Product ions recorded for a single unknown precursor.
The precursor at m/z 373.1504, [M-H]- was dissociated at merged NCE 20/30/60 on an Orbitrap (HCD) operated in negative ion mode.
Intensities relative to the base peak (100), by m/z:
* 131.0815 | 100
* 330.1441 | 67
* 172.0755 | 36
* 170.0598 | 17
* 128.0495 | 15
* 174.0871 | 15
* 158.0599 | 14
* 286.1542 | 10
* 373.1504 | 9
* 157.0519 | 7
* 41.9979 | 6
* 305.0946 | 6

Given [M-H]-, one obtains M = 373.1504 + 1.0073 = 374.1577 Da.
Candidates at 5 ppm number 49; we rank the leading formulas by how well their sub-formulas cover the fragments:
C12H23N8O4P -0.8 ppm, 98%
C16H24F2N4O2S -3.0 ppm, 98%
C18H22N4O5 -3.6 ppm, 98%
C13H23ClN8O3 -1.3 ppm, 92%
C10H26N6O7S -1.8 ppm, 88%
Tie-break: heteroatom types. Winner C18H22N4O5 (-3.6 ppm, RDBE 10); runner-up C12H23N8O4P needs more element kinds.
Sub-formulas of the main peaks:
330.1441 C17H20N3O4-, loss of isocyanic acid (CHNO)
286.1542 C16H20N3O2-, loss of C2HNO3
174.0871 C6H12N3O3-, loss of C12H9NO2
131.0815 C5H11N2O2-, loss of C13H10N2O3
128.0495 C9H6N-, loss of C9H15N3O5
Fragment-to-structure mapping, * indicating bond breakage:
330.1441 *NCCCC(NC(=O)Cn1cc(C(C)=O)c2ccccc21)C(=O)O
286.1542 *NCCCC(*)NC(=O)Cn1cc(C(C)=O)c2ccccc21
174.0871 *NC(CCCNC(N)=O)C(=O)O
131.0815 *NCCCC(N*)C(=O)O
The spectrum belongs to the C18H22N4O5 compound CC(=O)c1cn(CC(=O)NC(CCCNC(N)=O)C(=O)O)c2ccccc12.
Why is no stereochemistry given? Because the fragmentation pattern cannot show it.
